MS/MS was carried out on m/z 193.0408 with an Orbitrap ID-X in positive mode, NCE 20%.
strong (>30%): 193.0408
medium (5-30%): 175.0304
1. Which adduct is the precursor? [M+H]+
2. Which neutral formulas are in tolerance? C9H5FN2O2 (+0.1 ppm), C10H9O2P (-2.6 ppm), C11H9ClO (-3.5 ppm); 4 CHNOPSFCl formulas within 5 ppm
3. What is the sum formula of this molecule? C9H5FN2O2
4. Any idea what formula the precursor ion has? C9H6FN2O2+
5. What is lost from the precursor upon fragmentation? H2O (water) to 175.0304
6. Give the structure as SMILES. O=C(O)c1cc(F)cc2nccnc12
